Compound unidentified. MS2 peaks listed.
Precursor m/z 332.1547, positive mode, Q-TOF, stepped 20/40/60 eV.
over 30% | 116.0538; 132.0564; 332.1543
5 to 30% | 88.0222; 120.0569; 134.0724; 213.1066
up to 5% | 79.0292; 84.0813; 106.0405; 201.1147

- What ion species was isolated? [M+H]+
- What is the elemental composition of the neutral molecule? C16H21N5OS
- Annotation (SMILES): O=C(C1CCCN1Cc1cn2cccnc2n1)N1CCSCC1
